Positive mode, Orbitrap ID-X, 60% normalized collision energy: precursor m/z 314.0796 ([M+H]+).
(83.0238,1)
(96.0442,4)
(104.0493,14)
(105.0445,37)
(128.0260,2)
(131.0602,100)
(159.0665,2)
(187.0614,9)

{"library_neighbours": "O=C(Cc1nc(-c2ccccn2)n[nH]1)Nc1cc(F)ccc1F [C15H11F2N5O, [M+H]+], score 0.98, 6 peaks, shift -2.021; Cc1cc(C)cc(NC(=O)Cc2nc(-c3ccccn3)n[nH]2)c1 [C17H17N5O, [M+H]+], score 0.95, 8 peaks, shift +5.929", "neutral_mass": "313.0730", "candidate_formulas": "C7H15F4N3O4S (+1.2 ppm), C10H12ClF4N5 (+1.9 ppm), C15H12ClN5O (-2.3 ppm), C9H17Cl2F4N3 (-4.0 ppm); 31 CHNOPSFCl formulas within 5 ppm", "formula": "C15H12ClN5O", "smiles": "O=C(Cc1nc(-c2ccccn2)n[nH]1)Nc1ccc(Cl)cc1"}
